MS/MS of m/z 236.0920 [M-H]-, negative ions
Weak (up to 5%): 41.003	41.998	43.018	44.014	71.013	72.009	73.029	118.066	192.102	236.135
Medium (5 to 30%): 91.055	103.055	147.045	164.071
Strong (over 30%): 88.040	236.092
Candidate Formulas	C7H16ClN5O2 (+0.1 ppm), C6H16N5O3P (+0.8 ppm), C13H16FNS (+2.2 ppm), C10H17F2NOS (-2.6 ppm), C12H15NO4 (-3.5 ppm)
Formula	C12H15NO4
Fragments	164.071 C9H10NO2-; 147.045 C9H7O2-; 88.040 C3H6NO2-
Rdbe	6
Class	Organic acids and derivatives > Carboxylic acids and derivatives
Groups	carboxylic acid, amide, alcohol, benzene ring
Smiles	CC(O)C(=O)NC(Cc1ccccc1)C(=O)O
Name	N-lactoyl-phenylalanine
Reported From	Mus musculus, Homo sapiens, Equus ferus, Equus caballus
Instrument	Orbitrap ID-X, MSn scans merged into one pseudo-MS2
Collision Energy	stepped or merged NCE 20/30/40/60
